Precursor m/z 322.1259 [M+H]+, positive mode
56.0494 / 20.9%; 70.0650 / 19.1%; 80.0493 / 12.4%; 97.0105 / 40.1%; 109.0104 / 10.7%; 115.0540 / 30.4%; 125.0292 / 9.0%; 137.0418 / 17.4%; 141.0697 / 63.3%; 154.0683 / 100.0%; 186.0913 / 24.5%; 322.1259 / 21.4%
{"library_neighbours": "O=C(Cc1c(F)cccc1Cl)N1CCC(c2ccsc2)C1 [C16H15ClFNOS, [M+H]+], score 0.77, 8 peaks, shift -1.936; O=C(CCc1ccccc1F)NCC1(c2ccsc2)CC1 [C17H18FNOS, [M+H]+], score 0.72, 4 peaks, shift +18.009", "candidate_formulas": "C12H20F5NOS (+0.1 ppm), C12H15N7O4 (+0.2 ppm), C20H19NOS (-0.3 ppm), C12H23N3O3S2 (+1.7 ppm), C15H19F4NS (+3.7 ppm); 25 CHNOPSFCl formulas within 5 ppm", "formula": "C20H19NOS", "smiles": "O=C(Cc1cccc2ccccc12)NCC1(c2ccsc2)CC1", "instrument": "Orbitrap ID-X, MSn scans merged into one pseudo-MS2", "collision_energy": "NCE 15/20/40/60 merged"}
